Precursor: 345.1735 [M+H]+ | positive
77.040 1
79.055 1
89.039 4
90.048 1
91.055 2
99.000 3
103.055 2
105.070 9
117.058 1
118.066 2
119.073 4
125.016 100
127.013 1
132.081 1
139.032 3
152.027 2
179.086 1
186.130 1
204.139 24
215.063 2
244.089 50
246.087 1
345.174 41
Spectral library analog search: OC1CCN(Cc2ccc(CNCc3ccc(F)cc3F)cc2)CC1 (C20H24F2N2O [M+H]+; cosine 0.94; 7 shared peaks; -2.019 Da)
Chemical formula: C20H25ClN2O
Substructure-indicative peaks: 125.016 = chlorobenzyl
What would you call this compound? 1-{[4-({[(2-chlorophenyl)methyl]amino}methyl)phenyl]methyl}piperidin-4-ol
Putative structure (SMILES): OC1CCN(Cc2ccc(CNCc3ccccc3Cl)cc2)CC1
MS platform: Bruker timsTOF Pro 2
Collision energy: 20/40/60 eV combined
Collision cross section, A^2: 186.9
